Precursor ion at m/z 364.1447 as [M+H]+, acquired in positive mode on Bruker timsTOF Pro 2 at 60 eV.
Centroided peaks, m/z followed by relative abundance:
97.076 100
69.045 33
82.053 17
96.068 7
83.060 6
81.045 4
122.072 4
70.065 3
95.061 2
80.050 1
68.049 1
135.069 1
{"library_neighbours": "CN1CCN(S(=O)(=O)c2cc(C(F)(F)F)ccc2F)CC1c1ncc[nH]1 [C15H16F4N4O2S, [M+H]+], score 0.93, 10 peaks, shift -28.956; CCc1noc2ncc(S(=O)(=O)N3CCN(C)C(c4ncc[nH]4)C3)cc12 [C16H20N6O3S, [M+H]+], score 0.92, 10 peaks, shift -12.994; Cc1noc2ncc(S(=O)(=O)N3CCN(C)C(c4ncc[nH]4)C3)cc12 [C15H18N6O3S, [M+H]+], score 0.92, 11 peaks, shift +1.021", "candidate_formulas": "C16H21N5O3S (+2.5 ppm), C12H21N5O8 (-4.4 ppm), C13H25N5O3S2 (-6.8 ppm), C12H25Cl2F2N5O (-8.3 ppm), C13H23Cl2N7O (+9.1 ppm); 85 CHNOPSFCl formulas within 10 ppm", "formula": "C16H21N5O3S", "fragments": "97.076 C5H9N2+; 96.068 C5H8N2+; 83.060 C4H7N2+; 82.053 C4H6N2+; 69.045 C3H5N2+", "smiles": "CNC(=O)c1ccc(S(=O)(=O)N2CCN(C)C(c3ncc[nH]3)C2)cc1"}
